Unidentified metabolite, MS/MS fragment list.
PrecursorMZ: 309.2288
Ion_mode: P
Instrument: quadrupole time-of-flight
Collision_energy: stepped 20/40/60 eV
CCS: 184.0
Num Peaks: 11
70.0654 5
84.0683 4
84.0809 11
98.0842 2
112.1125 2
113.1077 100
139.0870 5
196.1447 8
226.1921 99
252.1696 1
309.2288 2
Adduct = [M+H]+
Neutral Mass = 308.2212
Fragments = 226.1921 C12H24N3O+; 196.1447 C10H18N3O+; 113.1077 C6H13N2+; 84.0809 C5H10N+; 70.0654 C4H8N+
Formula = C16H28N4O2
Smiles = C1CCCC1NC(=O)C(C)N1CCN(C(=O)NCC=C)CC1
